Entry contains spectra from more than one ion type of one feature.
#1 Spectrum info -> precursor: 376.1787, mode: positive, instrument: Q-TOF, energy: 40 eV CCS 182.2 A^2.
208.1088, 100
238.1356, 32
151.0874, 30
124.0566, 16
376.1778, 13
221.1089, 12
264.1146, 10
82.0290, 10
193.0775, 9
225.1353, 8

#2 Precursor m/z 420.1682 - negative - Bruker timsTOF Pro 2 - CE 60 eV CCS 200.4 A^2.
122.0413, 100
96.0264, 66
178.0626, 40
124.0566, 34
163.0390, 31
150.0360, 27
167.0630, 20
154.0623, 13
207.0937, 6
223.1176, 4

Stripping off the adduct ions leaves 375.1714 from 376.1787 as [M+H]+; 375.1700 from 420.1682 as [M+HCOO]-.
FORMULA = C18H22FN5O3
FRAGMENTS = from the [M+H]+ precursor, 238.1356 C12H17FN3O+; 221.1089 C12H14FN2O+; 193.0775 C10H10FN2O+; 124.0566 C7H7FN+; 82.0290 C4H4NO+
SMILES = Cn1c(N2CCC(NC(=O)CCc3cncc(F)c3)C2)cc(=O)n(C)c1=O
